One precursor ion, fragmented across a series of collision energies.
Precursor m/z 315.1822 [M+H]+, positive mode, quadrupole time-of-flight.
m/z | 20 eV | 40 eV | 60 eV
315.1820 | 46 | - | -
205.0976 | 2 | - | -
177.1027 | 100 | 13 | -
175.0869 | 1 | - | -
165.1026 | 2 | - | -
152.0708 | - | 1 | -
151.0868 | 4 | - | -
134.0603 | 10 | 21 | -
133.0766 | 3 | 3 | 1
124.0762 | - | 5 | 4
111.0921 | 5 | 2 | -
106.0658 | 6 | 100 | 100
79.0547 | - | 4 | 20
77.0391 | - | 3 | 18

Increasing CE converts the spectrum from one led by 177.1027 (C10H13N2O+) to one led by 106.0658 (C7H8N+).
Formula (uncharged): C17H22N4O2. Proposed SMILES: CCc1ccnc(C(=O)NC(C)c2nc(C3CCCC3)no2)c1.
